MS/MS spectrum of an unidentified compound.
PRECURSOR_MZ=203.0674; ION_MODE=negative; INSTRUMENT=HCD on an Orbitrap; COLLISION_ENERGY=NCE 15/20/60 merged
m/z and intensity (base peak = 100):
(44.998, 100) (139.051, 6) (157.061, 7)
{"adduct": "[M+HCOO]-", "formula": "C6H10N2O3", "smiles": "NC(=O)CN1CC(O)CC1=O", "name": "oxiracetam"}
